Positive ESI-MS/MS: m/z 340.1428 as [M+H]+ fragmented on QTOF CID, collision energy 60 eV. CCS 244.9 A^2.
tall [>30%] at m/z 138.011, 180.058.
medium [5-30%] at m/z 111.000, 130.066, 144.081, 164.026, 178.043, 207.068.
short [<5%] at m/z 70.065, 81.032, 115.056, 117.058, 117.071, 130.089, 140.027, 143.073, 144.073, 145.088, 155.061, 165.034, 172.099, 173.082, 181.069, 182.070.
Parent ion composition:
C16H23ClN3O3+
If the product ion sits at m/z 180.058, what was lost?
C6H12N2O3
Q: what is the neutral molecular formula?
C16H22ClN3O3
Total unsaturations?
7
Structural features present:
lactam, alcohol, urea, benzene ring, aryl chloride
Inferred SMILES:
CCC(CO)NC(=O)NC1CCCN(c2ccccc2Cl)C1=O
Identify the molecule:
1-[1-(2-chlorophenyl)-2-oxopiperidin-3-yl]-3-[(2R)-1-hydroxybutan-2-yl]urea
